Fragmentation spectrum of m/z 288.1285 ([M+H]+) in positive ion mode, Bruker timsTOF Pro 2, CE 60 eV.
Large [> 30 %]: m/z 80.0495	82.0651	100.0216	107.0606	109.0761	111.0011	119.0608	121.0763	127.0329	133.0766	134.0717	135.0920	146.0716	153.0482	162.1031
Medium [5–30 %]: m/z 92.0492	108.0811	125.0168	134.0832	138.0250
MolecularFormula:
C14H17N5S
Functional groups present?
aniline nitrogen, piperazine, thiazole, pyrimidine
Which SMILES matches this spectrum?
n1cnc2c(c1N1CCN(c3nccs3)CC1)CCC2
